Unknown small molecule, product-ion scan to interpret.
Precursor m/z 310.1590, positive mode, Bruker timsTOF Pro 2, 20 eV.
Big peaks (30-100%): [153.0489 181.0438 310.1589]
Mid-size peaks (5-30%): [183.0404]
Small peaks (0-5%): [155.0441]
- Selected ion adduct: [M+H]+
- Which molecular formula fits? C15H23N3O2S
- Which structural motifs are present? amide, pyrrolidine, thiazole
- Structure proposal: CCN(CC1CCOC1)C(=O)C1CCCN1c1nccs1
